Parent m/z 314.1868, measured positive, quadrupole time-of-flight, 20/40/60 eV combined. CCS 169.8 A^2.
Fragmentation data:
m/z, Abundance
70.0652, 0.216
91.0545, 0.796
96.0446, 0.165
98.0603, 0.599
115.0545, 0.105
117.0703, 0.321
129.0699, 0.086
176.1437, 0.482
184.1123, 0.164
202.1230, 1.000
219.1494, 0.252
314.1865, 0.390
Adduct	[M+H]+
Neutral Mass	313.1790
Precursor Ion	C18H24N3O2+
Fragments	219.1494 C13H19N2O+; 202.1230 C13H16NO+; 176.1437 C12H18N+; 117.0703 C9H9+; 98.0603 C5H8NO+; 96.0446 C5H6NO+; 91.0545 C7H7+; 70.0652 C4H8N+
Diagnostic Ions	91.0545 = benzyl/tropylium, 70.0652 = pyrrolinium (proline/pyrrolidine immonium)
Formula	C18H23N3O2
Rdbe	9
Groups	urea, benzene ring, pyrrolidine
Smiles	Cc1ocnc1CNC(=O)N1CCCC1CCc1ccccc1
Name	N-[(5-methyl-1,3-oxazol-4-yl)methyl]-2-(2-phenylethyl)pyrrolidine-1-carboxamide
